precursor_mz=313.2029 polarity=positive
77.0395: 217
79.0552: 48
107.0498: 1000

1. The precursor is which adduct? [M+H]+
2. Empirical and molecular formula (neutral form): C18H24N4O
3. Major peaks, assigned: 107.0498 C7H7O+; 79.0552 C6H7+; 77.0395 C6H5+
4. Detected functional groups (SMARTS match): tertiary amine, benzene ring, piperazine
5. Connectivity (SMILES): CCOc1ccc(CN2CCN(c3ccc(C)nn3)CC2)cc1
6. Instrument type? Bruker timsTOF Pro 2
7. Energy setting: 60 eV
8. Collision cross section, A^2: 181.6
